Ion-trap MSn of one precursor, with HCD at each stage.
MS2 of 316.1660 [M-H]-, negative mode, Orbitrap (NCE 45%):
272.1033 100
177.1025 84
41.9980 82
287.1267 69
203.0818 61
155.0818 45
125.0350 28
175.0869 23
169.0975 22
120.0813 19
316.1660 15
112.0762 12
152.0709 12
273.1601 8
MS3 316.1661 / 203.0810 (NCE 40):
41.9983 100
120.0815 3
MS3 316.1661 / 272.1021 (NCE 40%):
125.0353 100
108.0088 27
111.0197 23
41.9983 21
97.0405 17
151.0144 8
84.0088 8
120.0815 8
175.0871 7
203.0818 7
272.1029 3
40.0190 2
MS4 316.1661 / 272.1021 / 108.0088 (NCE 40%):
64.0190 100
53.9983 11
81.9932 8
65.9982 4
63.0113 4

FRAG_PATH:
C17H22N3O3-, minus C6H11NO gives C11H11N2O2-
C17H22N3O3-, minus C3H8 gives C14H14N3O3-, minus C9H12N2O gives C5H2NO2-
{"formula": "C17H23N3O3", "name": "2-(4,4-diethyl-2,5-dioxoimidazolidin-1-yl)-N-(3,5-dimethylphenyl)acetamide", "smiles": "CCC1(CC)NC(=O)N(CC(=O)Nc2cc(C)cc(C)c2)C1=O"}
